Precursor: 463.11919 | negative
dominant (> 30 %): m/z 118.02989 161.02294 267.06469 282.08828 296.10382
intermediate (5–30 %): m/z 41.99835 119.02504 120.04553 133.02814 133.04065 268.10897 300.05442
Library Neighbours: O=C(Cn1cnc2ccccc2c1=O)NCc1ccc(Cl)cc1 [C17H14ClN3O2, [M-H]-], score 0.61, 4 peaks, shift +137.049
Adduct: [M-H]-
Formula: C24H21ClN4O4
Smiles: COc1ccc(Cn2c(=O)c3ncccc3n(CC(=O)NCc3ccccc3Cl)c2=O)cc1
Instrument: Orbitrap ID-X, MSn scans merged into one pseudo-MS2
Collision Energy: stepped or merged NCE 20/30/40/60
